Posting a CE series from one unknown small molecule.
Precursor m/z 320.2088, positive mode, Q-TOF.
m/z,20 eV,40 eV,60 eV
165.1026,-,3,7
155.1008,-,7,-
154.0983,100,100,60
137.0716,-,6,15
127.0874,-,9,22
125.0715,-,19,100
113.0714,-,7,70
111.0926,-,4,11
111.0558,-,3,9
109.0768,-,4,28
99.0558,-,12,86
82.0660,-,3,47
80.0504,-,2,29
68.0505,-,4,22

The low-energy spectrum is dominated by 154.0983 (C7H12N3O+), the high-energy spectrum by 125.0715 (C6H9N2O+).
{"adduct": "[M+H]+", "fragments": "154.0983 C7H12N3O+; 137.0716 C7H9N2O+; 127.0874 C6H11N2O+; 125.0715 C6H9N2O+; 113.0714 C5H9N2O+; 111.0926 C6H11N2+; 109.0768 C6H9N2+; 99.0558 C4H7N2O+", "formula": "C16H25N5O2", "smiles": "CCn1cc(C2OCCC2CN2CC(N3CCNC3=O)C2)cn1"}
